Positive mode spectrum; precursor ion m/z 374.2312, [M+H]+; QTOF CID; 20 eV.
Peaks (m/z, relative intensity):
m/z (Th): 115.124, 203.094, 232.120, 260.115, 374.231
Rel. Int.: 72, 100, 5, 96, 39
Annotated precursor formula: C18H28N7O2+. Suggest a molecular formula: C18H27N7O2. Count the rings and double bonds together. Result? 9. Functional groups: amide; tertiary amine; piperazine; pyrazole. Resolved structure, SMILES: CCN1CCN(C(=O)CNC(=O)c2cn(C)nc2-c2cnn(CC)c2)CC1. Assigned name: 1'-ethyl-N-[2-(4-ethylpiperazin-1-yl)-2-oxoethyl]-1-methyl-1H,1'H-[3,4'-bipyrazole]-4-carboxamide.
